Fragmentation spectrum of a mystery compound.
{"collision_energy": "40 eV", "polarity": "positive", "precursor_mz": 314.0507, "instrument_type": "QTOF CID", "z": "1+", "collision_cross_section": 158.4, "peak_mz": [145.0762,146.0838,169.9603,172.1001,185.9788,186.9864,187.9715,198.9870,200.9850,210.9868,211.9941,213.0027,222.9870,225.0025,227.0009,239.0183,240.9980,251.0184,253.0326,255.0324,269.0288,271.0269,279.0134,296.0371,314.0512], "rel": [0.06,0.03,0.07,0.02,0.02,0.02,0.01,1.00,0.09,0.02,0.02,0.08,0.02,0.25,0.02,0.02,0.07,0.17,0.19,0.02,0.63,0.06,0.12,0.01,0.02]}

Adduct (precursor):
[M+H]+
What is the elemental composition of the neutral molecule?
C12H16BrN3O2
Report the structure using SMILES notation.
C1CN(c2ccc(Br)c(C)n2)CC(O)(C(N)=O)C1
